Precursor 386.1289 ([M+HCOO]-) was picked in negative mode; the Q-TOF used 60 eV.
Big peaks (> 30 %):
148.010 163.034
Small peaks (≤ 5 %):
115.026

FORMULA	C17H19N5OS
FRAGMENTS	163.034 C8H7N2S-, 148.010 C7H4N2S-
GROUPS	amide; thiophene; pyrazole
SMILES	Cn1cc(C(=O)NC2CC(Cn3cccn3)C2)c(-c2cccs2)n1
NAME	1-methyl-N-{3-[(1H-pyrazol-1-yl)methyl]cyclobutyl}-3-(thiophen-2-yl)-1H-pyrazole-4-carboxamide
